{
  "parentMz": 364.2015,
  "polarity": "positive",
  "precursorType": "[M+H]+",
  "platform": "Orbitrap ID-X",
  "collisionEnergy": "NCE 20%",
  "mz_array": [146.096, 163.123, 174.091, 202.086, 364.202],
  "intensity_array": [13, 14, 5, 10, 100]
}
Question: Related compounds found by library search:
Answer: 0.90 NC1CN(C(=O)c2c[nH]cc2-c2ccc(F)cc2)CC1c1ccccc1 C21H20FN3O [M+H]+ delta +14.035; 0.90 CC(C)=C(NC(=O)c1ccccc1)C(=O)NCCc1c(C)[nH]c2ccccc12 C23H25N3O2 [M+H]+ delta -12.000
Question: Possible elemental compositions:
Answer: C22H25N3O2 (-1.2 ppm), C13H27FN7O2P (-1.6 ppm), C9H24F3N9O3 (-3.3 ppm), C10H28F2N7O3P (-4.7 ppm); 21 CHNOPSFCl formulas within 5 ppm
Question: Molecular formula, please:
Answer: C22H25N3O2
Question: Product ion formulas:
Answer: 202.086 C12H12NO2+; 163.123 C10H15N2+; 146.096 C10H12N+
Question: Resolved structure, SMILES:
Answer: CCOc1cccc2[nH]cc(CC(=O)NCC3(c4ccccn4)CCC3)c12
